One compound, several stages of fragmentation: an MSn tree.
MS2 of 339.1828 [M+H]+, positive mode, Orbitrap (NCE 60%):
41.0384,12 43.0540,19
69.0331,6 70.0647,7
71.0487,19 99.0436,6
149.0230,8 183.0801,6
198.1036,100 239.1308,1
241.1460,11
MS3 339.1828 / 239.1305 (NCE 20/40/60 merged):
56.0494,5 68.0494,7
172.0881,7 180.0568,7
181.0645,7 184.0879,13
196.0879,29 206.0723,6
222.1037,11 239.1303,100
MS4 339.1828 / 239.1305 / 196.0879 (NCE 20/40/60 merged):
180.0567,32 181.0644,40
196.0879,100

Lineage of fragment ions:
C16H24FN4O3+, minus C5H8O2 gives C11H16FN4O+, minus C2H5N gives C9H11FN3O+
Q: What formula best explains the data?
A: C16H23FN4O3
Q: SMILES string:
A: CC(C)c1nc(N2CCN(C(=O)C3CCOC3)CC2)[nH]c(=O)c1F
Q: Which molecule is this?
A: 5-fluoro-2-[4-(oxolane-3-carbonyl)piperazin-1-yl]-6-(propan-2-yl)-3,4-dihydropyrimidin-4-one
